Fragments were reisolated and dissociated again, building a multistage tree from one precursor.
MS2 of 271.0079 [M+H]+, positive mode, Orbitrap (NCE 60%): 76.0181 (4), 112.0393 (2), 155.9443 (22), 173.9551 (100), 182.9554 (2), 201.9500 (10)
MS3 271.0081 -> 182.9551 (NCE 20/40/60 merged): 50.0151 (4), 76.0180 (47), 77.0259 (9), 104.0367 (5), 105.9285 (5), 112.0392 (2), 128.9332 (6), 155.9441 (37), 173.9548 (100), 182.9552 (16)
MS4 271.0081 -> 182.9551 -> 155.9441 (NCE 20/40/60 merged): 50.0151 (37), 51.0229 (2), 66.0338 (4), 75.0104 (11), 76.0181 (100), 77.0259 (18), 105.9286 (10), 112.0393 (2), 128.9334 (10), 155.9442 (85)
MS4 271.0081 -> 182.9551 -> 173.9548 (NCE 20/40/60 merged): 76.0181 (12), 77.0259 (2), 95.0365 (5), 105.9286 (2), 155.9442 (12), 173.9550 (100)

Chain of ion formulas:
C10H12BrN2O2+ -(C4H8O2)-> C6H4BrN2+ -(CHN)-> C5H3BrN+
What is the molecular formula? C10H11BrN2O2
Give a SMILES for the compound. c1(Br)ccc(C(=O)N2CC(CO)C2)nc1
